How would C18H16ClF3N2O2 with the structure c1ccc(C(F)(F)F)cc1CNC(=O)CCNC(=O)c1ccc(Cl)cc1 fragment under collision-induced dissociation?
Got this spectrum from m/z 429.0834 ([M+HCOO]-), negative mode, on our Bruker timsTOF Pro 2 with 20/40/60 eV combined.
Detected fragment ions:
strong (>30%): 383.0765
medium (5-30%): 145.0291 154.0059 228.0620 228.0681
weak (<5%): 145.0264 154.0109 173.0613 216.0626
CCS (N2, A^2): 190.7
